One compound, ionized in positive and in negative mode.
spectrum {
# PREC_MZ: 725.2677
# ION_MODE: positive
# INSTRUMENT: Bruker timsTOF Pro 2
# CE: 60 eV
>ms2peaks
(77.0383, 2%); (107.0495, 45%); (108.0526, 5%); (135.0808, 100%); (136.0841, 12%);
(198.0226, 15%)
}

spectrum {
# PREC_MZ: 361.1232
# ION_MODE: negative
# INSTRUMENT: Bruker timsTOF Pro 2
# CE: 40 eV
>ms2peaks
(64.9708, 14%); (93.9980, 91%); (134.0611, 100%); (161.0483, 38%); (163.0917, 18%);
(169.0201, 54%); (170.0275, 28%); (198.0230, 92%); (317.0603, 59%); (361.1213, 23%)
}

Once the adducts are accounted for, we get 362.1302 from 725.2677 as [2M+H]+; 362.1305 from 361.1232 as [M-H]-.
Q: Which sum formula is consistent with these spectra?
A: C18H22N2O4S
Q: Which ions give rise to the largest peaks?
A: from the [M-H]- precursor, 317.0603 C15H13N2O4S-, 198.0230 C8H8NO3S-, 169.0201 C7H7NO2S-, 134.0611 C8H8NO-, 93.9980 CH4NO2S-
Q: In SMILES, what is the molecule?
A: CCOc1ccc(CN(C)C(=O)c2cccc(S(=O)(=O)NC)c2)cc1
